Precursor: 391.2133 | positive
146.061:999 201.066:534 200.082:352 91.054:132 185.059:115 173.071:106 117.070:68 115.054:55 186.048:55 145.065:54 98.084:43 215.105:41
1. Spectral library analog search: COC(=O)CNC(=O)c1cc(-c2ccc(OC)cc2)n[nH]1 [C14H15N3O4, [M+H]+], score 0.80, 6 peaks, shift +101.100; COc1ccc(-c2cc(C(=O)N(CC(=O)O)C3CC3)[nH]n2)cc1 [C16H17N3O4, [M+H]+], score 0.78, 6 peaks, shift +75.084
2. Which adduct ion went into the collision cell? [M+H]+
3. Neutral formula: C23H26N4O2
4. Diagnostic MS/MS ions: 91.054 = benzyl/tropylium
5. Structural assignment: c1(OC)ccc(-c2cc(C(=O)N3CCN(C)CC3Cc3ccccc3)[nH]n2)cc1
6. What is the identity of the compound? 2-benzyl-1-[3-(4-methoxyphenyl)-1H-pyrazole-5-carbonyl]-4-methylpiperazine
7. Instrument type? Bruker timsTOF Pro 2
8. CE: 60 eV
9. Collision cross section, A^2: 204.0
